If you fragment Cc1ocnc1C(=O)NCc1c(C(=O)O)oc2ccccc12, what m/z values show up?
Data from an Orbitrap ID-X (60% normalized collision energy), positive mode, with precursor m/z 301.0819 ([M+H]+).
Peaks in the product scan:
ms2 <- data.frame(peak_mz = c(65.0383, 68.0128, 91.0540, 95.0489, 103.0540, 105.0445, 110.0235, 119.0489, 128.0341, 131.0490, 147.0440, 175.0392),
  rel = c(2, 7, 100, 10, 53, 2, 4, 15, 22, 15, 50, 38))
